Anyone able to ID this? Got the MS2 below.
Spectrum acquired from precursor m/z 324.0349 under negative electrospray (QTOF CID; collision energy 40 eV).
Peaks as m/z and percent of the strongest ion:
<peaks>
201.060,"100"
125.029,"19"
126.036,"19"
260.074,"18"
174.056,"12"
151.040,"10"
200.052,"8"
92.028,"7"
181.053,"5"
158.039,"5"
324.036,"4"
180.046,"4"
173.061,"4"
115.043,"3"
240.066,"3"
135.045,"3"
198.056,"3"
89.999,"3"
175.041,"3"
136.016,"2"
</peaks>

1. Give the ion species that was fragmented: [M-H]-
2. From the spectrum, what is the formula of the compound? C14H12FNO5S
3. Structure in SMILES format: c1(NS(=O)(=O)c2ccc(C(=O)OC)cc2)cc(O)cc(F)c1
4. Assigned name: methyl 4-[(3-fluoro-5-hydroxyphenyl)sulfamoyl]benzoate
